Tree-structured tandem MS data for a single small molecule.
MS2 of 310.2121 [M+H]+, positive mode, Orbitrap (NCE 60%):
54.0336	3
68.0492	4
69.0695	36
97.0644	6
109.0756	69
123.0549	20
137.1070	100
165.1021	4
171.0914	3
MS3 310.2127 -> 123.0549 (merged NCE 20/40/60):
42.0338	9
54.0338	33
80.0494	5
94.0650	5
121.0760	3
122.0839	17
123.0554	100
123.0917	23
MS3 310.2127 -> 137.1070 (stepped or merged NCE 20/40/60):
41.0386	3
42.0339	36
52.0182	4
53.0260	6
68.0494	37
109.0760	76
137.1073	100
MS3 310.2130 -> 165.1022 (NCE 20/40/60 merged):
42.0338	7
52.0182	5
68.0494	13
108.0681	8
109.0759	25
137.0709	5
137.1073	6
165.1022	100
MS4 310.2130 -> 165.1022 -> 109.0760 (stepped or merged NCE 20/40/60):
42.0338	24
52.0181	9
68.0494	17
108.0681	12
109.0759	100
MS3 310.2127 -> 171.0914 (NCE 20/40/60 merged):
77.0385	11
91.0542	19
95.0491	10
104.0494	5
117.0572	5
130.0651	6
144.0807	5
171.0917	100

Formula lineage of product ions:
C16H28N3O3+ -(C8H15NO3)-> C8H13N2+
C16H28N3O3+ -(C7H15NO2)-> C9H13N2O+ -(C3H4O)-> C6H9N2+
{"formula": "C16H27N3O3", "smiles": "CCn1nc(C)c(CC(=O)NC(C)(C)CCC(=O)OC)c1C"}
